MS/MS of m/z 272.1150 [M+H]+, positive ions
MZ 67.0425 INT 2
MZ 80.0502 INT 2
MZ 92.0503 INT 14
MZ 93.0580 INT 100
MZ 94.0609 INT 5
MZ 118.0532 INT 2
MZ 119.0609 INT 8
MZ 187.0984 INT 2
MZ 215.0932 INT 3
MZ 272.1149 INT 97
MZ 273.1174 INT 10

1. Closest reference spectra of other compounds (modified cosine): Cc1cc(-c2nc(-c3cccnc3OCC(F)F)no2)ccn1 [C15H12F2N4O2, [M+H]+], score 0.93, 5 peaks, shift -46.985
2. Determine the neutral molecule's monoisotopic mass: 271.1069
3. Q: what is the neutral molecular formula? C13H13N5O2
4. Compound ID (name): 1,3-dimethyl-7-[(pyridin-4-yl)methyl]-2,3,6,7-tetrahydro-1H-purine-2,6-dione
5. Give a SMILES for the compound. Cn1c(=O)c2c(ncn2Cc2ccncc2)n(C)c1=O
6. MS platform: Bruker timsTOF Pro 2
7. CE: 20/40/60 eV combined
8. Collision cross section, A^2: 167.2
